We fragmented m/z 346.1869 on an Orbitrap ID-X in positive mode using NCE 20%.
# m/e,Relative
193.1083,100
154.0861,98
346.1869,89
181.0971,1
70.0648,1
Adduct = [M+H]+
Formula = C17H23N5O3
Smiles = COc1cc(NC(=O)Nc2c(C)nc(N(C)C)nc2C)cc(OC)c1
